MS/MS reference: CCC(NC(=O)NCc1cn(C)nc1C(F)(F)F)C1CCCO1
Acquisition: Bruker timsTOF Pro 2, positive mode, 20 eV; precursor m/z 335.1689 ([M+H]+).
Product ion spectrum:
# mass|Abund|ion
71.0497|4|C4H7O+
113.0967|28|C7H13O+
130.1230|100|C7H16NO+
163.0484|22|C6H6F3N2+
180.0749|10|C6H9F3N3+
335.1702|26|C14H22F3N4O2+
